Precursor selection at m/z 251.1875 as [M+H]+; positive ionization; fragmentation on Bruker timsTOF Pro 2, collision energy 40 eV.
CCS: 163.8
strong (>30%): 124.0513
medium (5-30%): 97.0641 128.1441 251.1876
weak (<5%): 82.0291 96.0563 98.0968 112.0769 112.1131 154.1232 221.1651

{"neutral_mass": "250.1794", "precursor_ion": "C13H23N4O+", "fragments": "128.1441 C8H18N+, 124.0513 C5H6N3O+, 97.0641 C6H9O+", "formula": "C13H22N4O", "rdbe": "5", "groups": "amide, piperidine", "smiles": "CC1CCN(C(=O)Cc2cnnn2C)CC1(C)C"}
